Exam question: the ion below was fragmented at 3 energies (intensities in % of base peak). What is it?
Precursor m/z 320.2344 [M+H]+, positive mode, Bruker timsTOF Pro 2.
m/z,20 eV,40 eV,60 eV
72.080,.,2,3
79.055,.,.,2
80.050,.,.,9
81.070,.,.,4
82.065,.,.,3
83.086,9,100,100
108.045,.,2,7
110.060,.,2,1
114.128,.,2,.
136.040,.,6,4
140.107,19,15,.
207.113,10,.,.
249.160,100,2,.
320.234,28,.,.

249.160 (C14H21N2O2+) rules the low-energy spectrum, and 83.086 (C6H11+) rules the high-energy one.
fragments	249.160 C14H21N2O2+; 207.113 C11H15N2O2+; 140.107 C8H14NO+; 83.086 C6H11+
formula	C18H29N3O2
smiles	CN(CC1CCCC1)C(=O)NCC(c1ccco1)N1CCCC1
